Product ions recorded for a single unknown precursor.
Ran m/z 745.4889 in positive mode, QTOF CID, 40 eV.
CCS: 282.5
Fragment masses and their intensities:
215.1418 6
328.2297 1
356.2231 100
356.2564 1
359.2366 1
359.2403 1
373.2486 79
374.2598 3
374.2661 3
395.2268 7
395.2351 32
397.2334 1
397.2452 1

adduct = [2M+H]+
neutral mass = 372.2413
precursor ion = C44H65N4O6+
fragments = 373.2486 C22H33N2O3+; 356.2231 C22H30NO3+; 215.1418 C15H19O+
formula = C22H32N2O3
rdbe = 8
groups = amide; benzene ring
smiles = CC1(C)CCC(C)(C)c2cc(C(=O)NCC3(C(N)=O)CCOCC3)ccc21
name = 4-{[(5,5,8,8-tetramethyl-5,6,7,8-tetrahydronaphthalen-2-yl)formamido]methyl}oxane-4-carboxamide
